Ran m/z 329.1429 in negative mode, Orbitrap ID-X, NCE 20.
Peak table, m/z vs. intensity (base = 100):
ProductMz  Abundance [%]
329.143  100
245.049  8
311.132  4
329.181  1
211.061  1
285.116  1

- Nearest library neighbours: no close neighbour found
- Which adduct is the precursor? [M-H]-
- Formula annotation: C17H22N4OS
- Write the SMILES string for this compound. n1nc2c(nc1SCCCCCC)OC(C)Nc1ccccc1-2
